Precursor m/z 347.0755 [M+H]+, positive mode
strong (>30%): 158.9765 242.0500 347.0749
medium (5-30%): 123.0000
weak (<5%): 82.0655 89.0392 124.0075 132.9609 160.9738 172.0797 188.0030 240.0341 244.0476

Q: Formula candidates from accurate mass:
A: C16H9F3N4O2 (+1.3 ppm), C15H20Cl2N2OS (+2.6 ppm), C10H11FN6O7 (+2.6 ppm), C18H18O3S2 (-4.4 ppm), C12H24Cl2N2OS2 (-7.2 ppm); 120 CHNOPSFCl formulas within 10 ppm
Q: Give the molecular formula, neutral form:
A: C15H20Cl2N2OS
Q: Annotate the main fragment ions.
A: 242.0500 C12H14Cl2N+, 158.9765 C7H5Cl2+, 123.0000 C7H4Cl+
Q: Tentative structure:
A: CSCC(=O)NC1CCN(Cc2cc(Cl)cc(Cl)c2)CC1
Q: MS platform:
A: Bruker timsTOF Pro 2
Q: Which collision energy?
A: 20/40/60 eV combined
